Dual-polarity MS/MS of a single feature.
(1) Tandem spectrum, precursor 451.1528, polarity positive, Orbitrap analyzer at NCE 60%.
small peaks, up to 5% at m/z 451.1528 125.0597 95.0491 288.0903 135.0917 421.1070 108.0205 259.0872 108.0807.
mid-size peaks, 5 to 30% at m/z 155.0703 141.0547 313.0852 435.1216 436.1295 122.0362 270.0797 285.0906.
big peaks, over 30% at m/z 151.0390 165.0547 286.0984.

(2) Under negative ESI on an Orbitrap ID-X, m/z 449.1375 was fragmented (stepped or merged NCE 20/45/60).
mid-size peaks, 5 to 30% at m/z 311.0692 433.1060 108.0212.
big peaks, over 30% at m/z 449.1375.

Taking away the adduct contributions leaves 450.1455 from 451.1528 as [M+H]+; 450.1448 from 449.1375 as [M-H]-.
Question: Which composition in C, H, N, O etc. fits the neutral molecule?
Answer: C24H23ClN4O3
Question: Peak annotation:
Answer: from the [M-H]- precursor, 433.1060 C23H18ClN4O3-; 311.0692 C16H12ClN4O-
Question: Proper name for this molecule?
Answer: HhAntag
Question: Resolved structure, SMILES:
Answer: COc1cc(OC)cc(C(=O)Nc2ccc(Cl)c(-c3nc4ccc(N(C)C)cc4[nH]3)c2)c1
